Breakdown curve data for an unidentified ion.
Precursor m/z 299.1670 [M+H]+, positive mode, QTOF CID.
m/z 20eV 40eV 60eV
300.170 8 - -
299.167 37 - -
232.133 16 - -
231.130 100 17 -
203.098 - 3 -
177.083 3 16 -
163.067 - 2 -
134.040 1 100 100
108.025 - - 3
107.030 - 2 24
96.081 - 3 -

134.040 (C8H5FN+) becomes the base peak at high energy, while 231.130 (C14H16FN2+) holds that role at low energy.
FRAGMENTS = 231.130 C14H16FN2+, 177.083 C10H10FN2+, 134.040 C8H5FN+, 107.030 C7H4F+
FORMULA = C17H19FN4
SMILES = C1CCN(Cc2ccc(F)cc2C#N)C(Cn2cccn2)C1
